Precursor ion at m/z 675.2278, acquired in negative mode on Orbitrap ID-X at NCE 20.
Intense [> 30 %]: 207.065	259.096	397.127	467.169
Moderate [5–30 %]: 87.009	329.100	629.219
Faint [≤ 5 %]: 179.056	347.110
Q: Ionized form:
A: [M+HCOO]-
Q: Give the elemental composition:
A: C32H38O13
Q: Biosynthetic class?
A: Terpenoids; Monoterpenoids; Secoiridoid monoterpenoids
Q: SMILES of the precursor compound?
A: CC=C1C(OC2OC(CO)C(O)C(O)C2O)OC=C(C(=O)OCCc2ccc(O)cc2)C1CC(=O)OCCc1ccc(O)cc1
Q: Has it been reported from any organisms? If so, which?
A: Fraxinus ornus, Fraxinus griffithii and 1 more
